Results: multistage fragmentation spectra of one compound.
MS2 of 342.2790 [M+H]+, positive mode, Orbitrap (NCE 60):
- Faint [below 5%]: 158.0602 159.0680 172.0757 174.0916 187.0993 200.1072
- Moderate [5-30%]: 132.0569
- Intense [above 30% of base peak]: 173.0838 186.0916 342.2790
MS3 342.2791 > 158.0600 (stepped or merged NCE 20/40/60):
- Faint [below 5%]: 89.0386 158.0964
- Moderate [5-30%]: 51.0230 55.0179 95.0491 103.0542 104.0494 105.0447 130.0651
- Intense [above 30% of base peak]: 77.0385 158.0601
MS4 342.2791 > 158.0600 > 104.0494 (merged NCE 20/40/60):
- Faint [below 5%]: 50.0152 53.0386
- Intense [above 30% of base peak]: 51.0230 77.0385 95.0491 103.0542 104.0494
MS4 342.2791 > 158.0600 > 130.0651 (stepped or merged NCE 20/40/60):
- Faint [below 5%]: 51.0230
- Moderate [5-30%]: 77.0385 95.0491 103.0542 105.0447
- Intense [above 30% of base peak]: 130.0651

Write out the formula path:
C23H36NO+ -(C13H28)-> C10H8NO+ -(C3H2O)-> C7H6N+
C23H36NO+ -(C13H28)-> C10H8NO+ -(CO)-> C9H8N+
Q: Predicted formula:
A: C23H35NO
Q: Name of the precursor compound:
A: Dihydroevocarpine
Q: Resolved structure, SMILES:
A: CCCCCCCCCCCCCc1cc(=O)c2ccccc2n1C
